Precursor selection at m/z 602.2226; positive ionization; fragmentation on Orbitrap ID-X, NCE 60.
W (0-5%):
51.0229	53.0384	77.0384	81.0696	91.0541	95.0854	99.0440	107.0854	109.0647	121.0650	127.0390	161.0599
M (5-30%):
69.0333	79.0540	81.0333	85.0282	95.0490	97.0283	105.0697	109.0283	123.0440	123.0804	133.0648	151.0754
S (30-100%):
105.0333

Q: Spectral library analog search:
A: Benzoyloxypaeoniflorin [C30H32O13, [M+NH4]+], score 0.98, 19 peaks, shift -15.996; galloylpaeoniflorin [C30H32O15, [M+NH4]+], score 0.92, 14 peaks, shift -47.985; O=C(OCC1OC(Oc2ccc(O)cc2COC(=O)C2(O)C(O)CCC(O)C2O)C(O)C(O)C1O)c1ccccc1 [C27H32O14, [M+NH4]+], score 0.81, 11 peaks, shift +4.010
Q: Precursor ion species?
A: [M+NH4]+
Q: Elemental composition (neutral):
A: C30H32O12
Q: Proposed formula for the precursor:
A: C30H36NO12+
Q: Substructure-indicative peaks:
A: 105.0333 = benzoyl
Q: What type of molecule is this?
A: Lipids and lipid-like molecules > Prenol lipids > Terpene glycosides
Q: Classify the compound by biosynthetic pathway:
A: Terpenoids; Monoterpenoids
Q: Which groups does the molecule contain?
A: ester; alcohol; glycoside; benzene ring
Q: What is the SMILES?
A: CC12CC3(O)OC(O1)C1(COC(=O)c4ccccc4)C3CC21OC1OC(COC(=O)c2ccccc2)C(O)C(O)C1O
Q: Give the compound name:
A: Benzoylpaeoniflorin
Q: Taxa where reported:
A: Paeonia lactiflora, Paeonia emodi, Paeonia rockii, Paeonia peregrina, among others
